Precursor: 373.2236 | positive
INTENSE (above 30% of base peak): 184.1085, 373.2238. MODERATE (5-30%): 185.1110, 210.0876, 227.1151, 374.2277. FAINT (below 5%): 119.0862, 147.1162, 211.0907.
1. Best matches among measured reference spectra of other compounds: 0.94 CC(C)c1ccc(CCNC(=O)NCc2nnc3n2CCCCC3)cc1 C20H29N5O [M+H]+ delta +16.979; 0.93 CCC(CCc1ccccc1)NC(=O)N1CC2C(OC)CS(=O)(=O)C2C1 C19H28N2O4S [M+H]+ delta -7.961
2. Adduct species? [M+H]+
3. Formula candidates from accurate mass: C20H28N4O3 (+0.5 ppm), C14H29N8O2P (+3.3 ppm), C19H32O7 (+4.1 ppm), C16H34ClFN2O4 (-7.5 ppm); 47 CHNOPSFCl formulas within 10 ppm
4. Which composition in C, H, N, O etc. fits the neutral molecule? C20H28N4O3
5. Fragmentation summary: 227.1151 C9H15N4O3+, 210.0876 C9H12N3O3+, 184.1085 C8H14N3O2+, 147.1162 C11H15+
6. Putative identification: N-[1-(3,5-dimethylphenyl)propan-2-yl]-3-[(2,5-dioxoimidazolidin-1-yl)methyl]pyrrolidine-1-carboxamide
7. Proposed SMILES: Cc1cc(C)cc(CC(C)NC(=O)N2CCC(CN3C(=O)CNC3=O)C2)c1
8. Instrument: Bruker timsTOF Pro 2
9. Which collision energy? 20 eV
10. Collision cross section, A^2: 184.6
